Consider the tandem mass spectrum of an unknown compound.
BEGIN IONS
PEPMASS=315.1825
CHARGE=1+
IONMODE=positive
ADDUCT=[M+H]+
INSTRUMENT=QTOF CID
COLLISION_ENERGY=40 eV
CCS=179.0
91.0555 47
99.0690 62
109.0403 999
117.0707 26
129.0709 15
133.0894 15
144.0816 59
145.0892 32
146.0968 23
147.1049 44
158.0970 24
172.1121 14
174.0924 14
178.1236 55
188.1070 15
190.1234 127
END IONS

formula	C17H22N4O2
smiles	Cc1[nH]ncc1C(=O)NCC1OCCN(C)C1c1ccccc1
